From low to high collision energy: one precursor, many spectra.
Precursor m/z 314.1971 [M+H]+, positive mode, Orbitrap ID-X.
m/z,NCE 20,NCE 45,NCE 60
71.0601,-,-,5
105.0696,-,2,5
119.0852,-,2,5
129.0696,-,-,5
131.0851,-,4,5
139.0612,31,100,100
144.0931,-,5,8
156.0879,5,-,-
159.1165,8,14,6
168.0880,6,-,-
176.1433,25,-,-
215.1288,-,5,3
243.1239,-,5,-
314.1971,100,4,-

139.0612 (C5H7N4O+) becomes the base peak at high energy, while 314.1971 (C17H24N5O+) holds that role at low energy.
FORMULA	C17H23N5O
SMILES	Cc1ccc(C2CCN(C(=O)Nc3nc(C)n(C)n3)C2)c(C)c1
